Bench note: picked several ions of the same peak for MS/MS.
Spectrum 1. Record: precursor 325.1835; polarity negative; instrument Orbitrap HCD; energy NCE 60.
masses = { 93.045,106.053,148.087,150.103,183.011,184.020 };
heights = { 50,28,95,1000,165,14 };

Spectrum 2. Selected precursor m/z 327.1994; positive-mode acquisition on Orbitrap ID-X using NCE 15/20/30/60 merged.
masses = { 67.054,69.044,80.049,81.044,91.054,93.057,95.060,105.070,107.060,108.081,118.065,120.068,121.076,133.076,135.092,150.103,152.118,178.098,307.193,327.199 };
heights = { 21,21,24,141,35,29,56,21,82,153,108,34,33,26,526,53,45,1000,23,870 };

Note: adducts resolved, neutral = 326.1908 from 325.1835 as [M-H]-; 326.1921 from 327.1994 as [M+H]+.
1. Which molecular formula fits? C16H24F2N4O
2. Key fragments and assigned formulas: from the [M-H]- precursor, 150.103 C8H12N3-, 148.087 C8H10N3-, 93.045 C5H5N2-
3. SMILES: O=C(NCC1CCCCC1(F)F)N1CCC(c2cnc[nH]2)CC1
